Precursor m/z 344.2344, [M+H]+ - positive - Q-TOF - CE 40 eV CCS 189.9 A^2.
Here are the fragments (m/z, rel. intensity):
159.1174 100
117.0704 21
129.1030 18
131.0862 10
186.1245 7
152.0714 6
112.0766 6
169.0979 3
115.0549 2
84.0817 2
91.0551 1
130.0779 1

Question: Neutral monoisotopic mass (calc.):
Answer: 343.2260
Question: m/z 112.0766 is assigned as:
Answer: C6H10NO+
Question: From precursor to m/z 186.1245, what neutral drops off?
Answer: C12H14
Question: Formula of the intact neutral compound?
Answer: C20H29N3O2
Question: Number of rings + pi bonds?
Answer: 8
Question: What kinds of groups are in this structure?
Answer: amide; secondary amine; benzene ring; piperidine
Question: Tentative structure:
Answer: CC(NCC(=O)N1CCCC(C(N)=O)C1)c1ccc2c(c1)CCCC2
Question: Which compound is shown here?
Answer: 1-(2-{[1-(5,6,7,8-tetrahydronaphthalen-2-yl)ethyl]amino}acetyl)piperidine-3-carboxamide
